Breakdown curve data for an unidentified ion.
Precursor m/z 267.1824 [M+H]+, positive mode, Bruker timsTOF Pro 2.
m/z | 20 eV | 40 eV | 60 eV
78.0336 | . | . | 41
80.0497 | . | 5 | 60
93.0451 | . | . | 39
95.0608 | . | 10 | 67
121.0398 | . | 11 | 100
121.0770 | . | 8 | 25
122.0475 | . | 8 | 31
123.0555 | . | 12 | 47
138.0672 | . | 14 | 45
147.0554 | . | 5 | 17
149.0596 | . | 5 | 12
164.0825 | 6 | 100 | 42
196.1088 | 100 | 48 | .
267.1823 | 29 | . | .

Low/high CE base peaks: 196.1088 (C9H14N3O2+) / 121.0398 (C6H5N2O+).
What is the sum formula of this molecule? C13H22N4O2. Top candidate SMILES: COCCn1nc(C)c(NC(=O)N2CC(C)C2)c1C. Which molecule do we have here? N-[1-(2-methoxyethyl)-3,5-dimethyl-1H-pyrazol-4-yl]-3-methylazetidine-1-carboxamide.
